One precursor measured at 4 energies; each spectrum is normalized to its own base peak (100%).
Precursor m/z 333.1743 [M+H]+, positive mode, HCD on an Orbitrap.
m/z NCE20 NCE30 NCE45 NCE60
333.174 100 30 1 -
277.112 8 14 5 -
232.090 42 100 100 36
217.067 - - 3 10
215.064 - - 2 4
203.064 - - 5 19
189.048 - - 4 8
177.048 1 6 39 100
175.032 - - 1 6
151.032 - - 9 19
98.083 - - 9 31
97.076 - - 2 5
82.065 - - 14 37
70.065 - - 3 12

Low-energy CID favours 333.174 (C17H25N4OS+), whereas high-energy CID favours 177.048 (C9H9N2S+).
Formula: C17H24N4OS
Smiles: CC(C)(C)NC(=O)CN1CCN(c2nsc3ccccc23)CC1
